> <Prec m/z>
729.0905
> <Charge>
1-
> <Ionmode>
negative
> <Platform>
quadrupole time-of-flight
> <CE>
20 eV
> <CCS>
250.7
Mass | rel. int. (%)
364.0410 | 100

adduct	[2M-H]-
formula	C13H14F3N3O2S2
precursor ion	C26H27F6N6O4S4-
smiles	O=S(=O)(NCC1CCc2nc(C(F)(F)F)cn2C1)c1cccs1
